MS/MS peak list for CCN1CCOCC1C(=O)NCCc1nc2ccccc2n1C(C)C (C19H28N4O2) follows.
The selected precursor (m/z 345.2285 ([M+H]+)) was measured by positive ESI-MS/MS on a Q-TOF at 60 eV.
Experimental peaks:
84.0819	409	C5H10N+
86.0606	21	C4H8NO+
86.0973	141	C5H12N+
92.0504	41	C6H6N+
114.0924	999	C6H12NO+
133.0770	73	C8H9N2+
145.0769	394	C9H9N2+
